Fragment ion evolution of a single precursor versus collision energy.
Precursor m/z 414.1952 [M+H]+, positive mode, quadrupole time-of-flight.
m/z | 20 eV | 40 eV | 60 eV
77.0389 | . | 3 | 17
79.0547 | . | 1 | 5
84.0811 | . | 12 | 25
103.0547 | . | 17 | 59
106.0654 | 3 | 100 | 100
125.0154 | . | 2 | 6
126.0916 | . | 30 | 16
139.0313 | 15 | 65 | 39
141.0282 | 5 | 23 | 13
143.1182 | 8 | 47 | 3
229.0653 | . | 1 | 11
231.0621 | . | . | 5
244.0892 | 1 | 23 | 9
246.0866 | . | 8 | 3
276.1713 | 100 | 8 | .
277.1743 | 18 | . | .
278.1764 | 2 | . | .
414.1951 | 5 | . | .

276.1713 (C15H22N3O2+) rules the low-energy spectrum, and 106.0654 (C7H8N+) rules the high-energy one.
Write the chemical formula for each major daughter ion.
276.1713 C15H22N3O2+, 244.0892 C15H15ClN+, 143.1182 C7H15N2O+, 139.0313 C8H8Cl+, 126.0916 C7H12NO+, 106.0654 C7H8N+, 103.0547 C8H7+, 84.0811 C5H10N+
Formula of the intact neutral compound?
C23H28ClN3O2
Identify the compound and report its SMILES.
CC(=O)N1CCC(NC(=O)CN(c2ccccc2)C(C)c2ccc(Cl)cc2)CC1
Can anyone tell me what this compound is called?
N-(1-acetylpiperidin-4-yl)-2-{[1-(4-chlorophenyl)ethyl](phenyl)amino}acetamide
